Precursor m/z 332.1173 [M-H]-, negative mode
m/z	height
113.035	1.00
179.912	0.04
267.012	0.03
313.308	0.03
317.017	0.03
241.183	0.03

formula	C17H20ClN3O2
smiles	CC(NC(=O)c1cc(Cl)cn1C)C(=O)NCCc1ccccc1
instrument	Bruker timsTOF Pro 2
collision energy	60 eV
ccs	202.4
